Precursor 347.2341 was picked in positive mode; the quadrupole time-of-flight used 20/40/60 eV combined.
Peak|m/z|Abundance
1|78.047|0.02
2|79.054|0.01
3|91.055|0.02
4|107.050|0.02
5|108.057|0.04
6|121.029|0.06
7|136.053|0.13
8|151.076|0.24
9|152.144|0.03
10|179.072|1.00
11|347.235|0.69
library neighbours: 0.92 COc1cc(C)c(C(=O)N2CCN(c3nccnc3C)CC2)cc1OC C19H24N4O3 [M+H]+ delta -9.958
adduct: [M+H]+
neutral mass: 346.2256
candidate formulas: C20H30N2O3 (+3.4 ppm), C18H27FN6 (-3.8 ppm), C18H32F2N2S (+4.0 ppm), C15H31ClN6O (+5.9 ppm), C13H27FN8O2 (+7.9 ppm); 19 CHNOPSFCl formulas within 10 ppm
formula: C20H30N2O3
fragments: 179.072 C10H11O3+, 151.076 C9H11O2+, 136.053 C8H8O2+, 108.057 C7H8O+
smiles: COc1cc(C)c(C(=O)NC2CCN(C3CCCC3)CC2)cc1OC
